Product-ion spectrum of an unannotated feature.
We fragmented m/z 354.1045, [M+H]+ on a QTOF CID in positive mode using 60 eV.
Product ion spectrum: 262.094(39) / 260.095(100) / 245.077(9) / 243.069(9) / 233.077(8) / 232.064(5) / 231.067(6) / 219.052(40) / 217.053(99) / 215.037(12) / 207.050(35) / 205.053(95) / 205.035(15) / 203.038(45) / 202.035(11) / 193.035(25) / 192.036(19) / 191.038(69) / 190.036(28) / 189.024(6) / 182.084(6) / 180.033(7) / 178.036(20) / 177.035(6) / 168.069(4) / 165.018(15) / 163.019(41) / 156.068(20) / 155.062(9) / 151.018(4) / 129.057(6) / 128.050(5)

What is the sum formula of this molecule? C16H20ClN3O2S. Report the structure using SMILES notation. CCS(=O)(=O)NC1CCN(c2ccnc3cc(Cl)ccc23)CC1.
